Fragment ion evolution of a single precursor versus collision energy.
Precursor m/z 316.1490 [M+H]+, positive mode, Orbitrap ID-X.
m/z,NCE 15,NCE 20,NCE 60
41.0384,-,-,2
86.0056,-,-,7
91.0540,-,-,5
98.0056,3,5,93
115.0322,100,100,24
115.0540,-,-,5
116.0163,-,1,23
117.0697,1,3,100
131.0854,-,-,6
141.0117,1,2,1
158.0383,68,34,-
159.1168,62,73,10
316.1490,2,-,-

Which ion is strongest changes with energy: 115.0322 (C4H7N2S+) at the low end, 117.0697 (C9H9+) at the high end.
{"fragments": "159.1168 C12H15+; 158.0383 C5H8N3OS+; 117.0697 C9H9+; 115.0322 C4H7N2S+; 98.0056 C4H4NS+", "formula": "C17H21N3OS", "smiles": "CC1(C)CCC(NC(=O)NCc2nccs2)c2ccccc21"}
